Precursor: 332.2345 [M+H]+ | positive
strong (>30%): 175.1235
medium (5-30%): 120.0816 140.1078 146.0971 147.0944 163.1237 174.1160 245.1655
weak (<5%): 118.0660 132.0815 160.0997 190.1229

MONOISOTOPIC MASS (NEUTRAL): 331.2260. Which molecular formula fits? C19H29N3O2. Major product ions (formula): 175.1235 C11H15N2+; 174.1160 C11H14N2+; 163.1237 C10H15N2+; 146.0971 C10H12N+; 120.0816 C8H10N+. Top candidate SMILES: c1(N2CCN(C(=O)CCC)CC2)ccccc1CNC(=O)CCC. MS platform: Bruker timsTOF Pro 2. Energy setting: 40 eV. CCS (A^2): 184.3.
